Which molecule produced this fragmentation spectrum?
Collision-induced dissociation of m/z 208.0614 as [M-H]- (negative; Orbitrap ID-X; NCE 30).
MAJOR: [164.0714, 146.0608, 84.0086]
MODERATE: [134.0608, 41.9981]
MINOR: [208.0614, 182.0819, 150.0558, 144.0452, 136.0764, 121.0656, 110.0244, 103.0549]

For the [M-H]- case the neutral comes to 208.0614 + 1.0073 = 209.0687 Da.
Entry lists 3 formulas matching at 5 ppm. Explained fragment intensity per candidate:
C8H13F2NOS +0.4 ppm, 6%
C10H11NO4 -0.6 ppm, 99%
C5H12ClN5O2 +3.5 ppm, 44%
Fragment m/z 146.0608 (C9H8NO-) is derivable from C10H11NO4 only; C5H12ClN5O2 lacks the atoms for it.
Final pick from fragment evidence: C10H11NO4, at -0.6 ppm, RDBE 6.
With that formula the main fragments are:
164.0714 C9H10NO2-, loss of carbon dioxide (CO2)
150.0558 C8H8NO2-, loss of C2H2O2
146.0608 C9H8NO-, loss of CH2O3
136.0764 C8H10NO-, loss of C2O3
134.0608 C8H8NO-, loss of C2H2O3
84.0086 C3H2NO2-, loss of C7H8O2
41.9981 CNO-, loss of C9H10O3; cyanate
Candidate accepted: O=C(O)CN1C(=O)C2CC=CCC2C1=O, C10H11NO4.
FYI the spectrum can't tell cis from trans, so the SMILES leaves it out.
